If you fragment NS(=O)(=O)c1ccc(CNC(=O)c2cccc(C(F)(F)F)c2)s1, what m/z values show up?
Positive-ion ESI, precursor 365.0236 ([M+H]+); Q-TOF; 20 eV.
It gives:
m/z	height
112.0225	8
113.0062	3
173.0214	100
175.9840	80
176.9681	7
177.9809	8
202.0480	12
284.0375	3
300.0295	30
347.9979	7
